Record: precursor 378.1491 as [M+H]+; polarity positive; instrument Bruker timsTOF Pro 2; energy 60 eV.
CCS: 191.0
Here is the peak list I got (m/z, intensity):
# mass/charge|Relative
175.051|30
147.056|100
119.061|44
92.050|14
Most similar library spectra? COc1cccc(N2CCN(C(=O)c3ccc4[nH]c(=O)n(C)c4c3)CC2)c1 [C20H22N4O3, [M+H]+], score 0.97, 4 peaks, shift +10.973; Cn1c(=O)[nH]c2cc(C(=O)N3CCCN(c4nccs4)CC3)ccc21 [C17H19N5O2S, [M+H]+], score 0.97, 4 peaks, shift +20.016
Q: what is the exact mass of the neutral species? 377.1409
Which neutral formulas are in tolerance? C13H18F3N7O3 (-1.3 ppm), C21H22F3NS (-1.8 ppm), C18H23N3O4S (+2.4 ppm), C18H23F4NOS (-4.8 ppm), C13H29FNO6PS (-5.0 ppm); 97 CHNOPSFCl formulas within 10 ppm
From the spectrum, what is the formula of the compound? C18H23N3O4S
Main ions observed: 175.051 C9H7N2O2+, 147.056 C8H7N2O+, 119.061 C7H7N2+
Resolved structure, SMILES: Cn1c(=O)[nH]c2ccc(C(=O)N3CCS(=O)(=O)C4(CCCCC4)C3)cc21
Which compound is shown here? 4-(3-methyl-2-oxo-2,3-dihydro-1H-1,3-benzodiazole-5-carbonyl)-1lambda6-thia-4-azaspiro[5.5]undecane-1,1-dione
